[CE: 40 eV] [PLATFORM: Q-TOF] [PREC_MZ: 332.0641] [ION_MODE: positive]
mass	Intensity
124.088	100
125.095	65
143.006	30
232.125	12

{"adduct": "[M+H]+", "candidate_formulas": "C13H15ClFN3O2S (+3.2 ppm), C9H15ClFN3O7 (-4.3 ppm), C10H19ClFN3O2S2 (-7.0 ppm), C12H14ClF4NO3 (-9.1 ppm); 85 CHNOPSFCl formulas within 10 ppm", "formula": "C13H15ClFN3O2S", "precursor_ion": "C13H16ClFN3O2S+", "fragments": "143.006 C7H5ClF+", "rdbe": "7", "smiles": "CCc1nnc(CS(=O)(=O)Cc2ccc(F)cc2Cl)n1C"}
